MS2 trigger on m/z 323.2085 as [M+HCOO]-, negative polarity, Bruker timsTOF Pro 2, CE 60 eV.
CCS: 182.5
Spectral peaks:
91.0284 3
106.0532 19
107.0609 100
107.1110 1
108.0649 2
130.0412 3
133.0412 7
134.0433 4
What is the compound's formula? C15H26N4O
Putative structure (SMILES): CC(C)CC(CN(C)C)NC(=O)C1CC1c1c[nH]cn1
